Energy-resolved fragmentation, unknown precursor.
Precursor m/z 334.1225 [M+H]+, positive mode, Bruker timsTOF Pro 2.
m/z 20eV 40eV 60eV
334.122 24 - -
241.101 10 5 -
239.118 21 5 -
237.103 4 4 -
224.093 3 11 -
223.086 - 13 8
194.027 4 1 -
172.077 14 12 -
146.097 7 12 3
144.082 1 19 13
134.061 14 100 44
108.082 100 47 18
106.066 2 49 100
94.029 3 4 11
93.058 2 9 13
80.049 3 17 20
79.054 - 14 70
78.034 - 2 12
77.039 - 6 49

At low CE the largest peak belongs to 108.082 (C7H10N+); by high CE, 106.066 (C7H8N+) is largest.
1. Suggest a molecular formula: C16H19N3O3S
2. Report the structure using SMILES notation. CNS(=O)(=O)c1ccc(C)c(NC(=O)c2cccn2C2CC2)c1
